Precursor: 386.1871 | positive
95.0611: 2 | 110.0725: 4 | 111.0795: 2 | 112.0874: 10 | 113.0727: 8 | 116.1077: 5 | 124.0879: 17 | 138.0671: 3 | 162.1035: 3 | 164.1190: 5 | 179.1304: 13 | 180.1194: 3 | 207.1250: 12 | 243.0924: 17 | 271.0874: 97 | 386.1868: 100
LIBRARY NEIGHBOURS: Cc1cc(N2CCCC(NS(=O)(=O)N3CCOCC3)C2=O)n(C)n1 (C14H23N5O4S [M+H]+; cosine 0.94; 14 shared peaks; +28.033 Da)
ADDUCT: [M+H]+
CANDIDATE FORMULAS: C22H28NO3P (-2.2 ppm), C16H27N5O4S (+3.8 ppm), C19H24ClN7 (+4.3 ppm), C15H29ClFN3O5 (+4.8 ppm), C13H25F2N5O6 (+6.6 ppm); 75 CHNOPSFCl formulas within 10 ppm
FORMULA: C16H27N5O4S
FRAGMENTS: 271.0874 C10H15N4O3S+, 243.0924 C9H15N4O2S+, 207.1250 C10H15N4O+, 179.1304 C9H15N4+, 124.0879 C6H10N3+, 116.1077 C6H14NO+, 113.0727 C5H9N2O+, 112.0874 C5H10N3+
GROUPS: lactam, sulfonamide, morpholine, pyrazole
SMILES: O=S(=O)(NC1CCCN(c2cc(C)nn2C)C1=O)N1CC(C)OC(C)C1
INSTRUMENT: Bruker timsTOF Pro 2
COLLISION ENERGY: stepped 20/40/60 eV
CCS: 191.8
